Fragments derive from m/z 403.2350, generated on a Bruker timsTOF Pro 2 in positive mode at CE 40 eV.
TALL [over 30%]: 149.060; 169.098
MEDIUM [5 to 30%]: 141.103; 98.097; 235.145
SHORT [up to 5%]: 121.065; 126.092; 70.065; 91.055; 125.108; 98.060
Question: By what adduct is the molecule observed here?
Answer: [M+H]+
Question: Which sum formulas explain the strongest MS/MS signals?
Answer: 169.098 C8H13N2O2+; 149.060 C9H9O2+; 141.103 C7H13N2O+
Question: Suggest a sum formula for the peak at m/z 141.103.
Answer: C7H13N2O+
Question: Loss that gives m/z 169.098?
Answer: C13H18N2O2
Question: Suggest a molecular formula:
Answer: C21H30N4O4
Question: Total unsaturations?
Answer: 9
Question: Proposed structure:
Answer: CCN1CCCC(NC(=O)N2CCN(C(=O)c3ccc(C)c(OC)c3)CC2)C1=O
